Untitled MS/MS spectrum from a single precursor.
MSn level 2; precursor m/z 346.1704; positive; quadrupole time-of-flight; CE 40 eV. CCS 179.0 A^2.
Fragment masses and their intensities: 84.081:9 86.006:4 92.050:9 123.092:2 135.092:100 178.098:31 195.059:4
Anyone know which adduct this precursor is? [M+H]+
Calc. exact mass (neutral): 345.1623
Which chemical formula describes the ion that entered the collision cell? C17H24N5OS+
Main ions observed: 178.098 C9H12N3O+; 135.092 C8H11N2+; 84.081 C5H10N+
Give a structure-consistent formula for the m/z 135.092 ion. C8H11N2+
What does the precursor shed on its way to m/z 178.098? C8H12N2S
Anything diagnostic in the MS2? 84.081 = tetrahydropyridinium (piperidine type)
Formula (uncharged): C17H23N5OS
RDB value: 9
Annotated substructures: aniline nitrogen, urea, pyridine, piperidine, thiazole
Top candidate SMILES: CN(C)c1ncccc1CNC(=O)N1CCCCC1c1nccs1
